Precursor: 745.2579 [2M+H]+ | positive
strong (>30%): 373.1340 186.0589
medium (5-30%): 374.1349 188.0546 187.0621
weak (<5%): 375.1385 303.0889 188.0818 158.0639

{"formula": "C18H20N4O3S", "precursor_ion": "C36H41N8O6S2+", "fragments": "188.0818 C10H10N3O+, 158.0639 C7H12NOS+", "smiles": "CCCC(=O)N1CSCC1C(=O)Nc1ccc(Oc2ncccn2)cc1", "instrument": "Bruker timsTOF Pro 2", "collision_energy": "20 eV", "ccs": "264.2"}
